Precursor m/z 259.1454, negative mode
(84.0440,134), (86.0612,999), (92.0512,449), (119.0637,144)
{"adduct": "[M-H]-", "formula": "C15H20N2O2", "rdbe": "7", "smiles": "CC(C)C(=O)NCc1cccc(NC(=O)C2CC2)c1", "instrument": "Bruker timsTOF Pro 2", "collision_energy": "60 eV", "ccs": "171.1"}
